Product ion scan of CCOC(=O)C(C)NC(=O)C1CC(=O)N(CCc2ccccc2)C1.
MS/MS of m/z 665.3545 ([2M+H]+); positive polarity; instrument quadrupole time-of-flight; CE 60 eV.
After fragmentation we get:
mz,intensity
134.0971,100
105.0702,57
259.1440,27
126.0561,13
333.1822,13
216.1022,12
188.1066,10
CCS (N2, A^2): 257.6
